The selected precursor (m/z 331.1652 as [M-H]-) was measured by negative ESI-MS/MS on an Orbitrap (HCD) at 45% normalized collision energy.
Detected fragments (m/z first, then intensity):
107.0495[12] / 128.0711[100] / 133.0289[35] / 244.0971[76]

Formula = C18H24N2O4
Fragments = 244.0971 C14H14NO3-, 133.0289 C8H5O2-, 128.0711 C6H10NO2-
Smiles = C(=O)(Cc1cccc(O)c1)N1CCC(C(=O)N2CCOCC2)CC1
Name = 2-(3-hydroxyphenyl)-1-[4-(morpholine-4-carbonyl)piperidin-1-yl]ethan-1-one
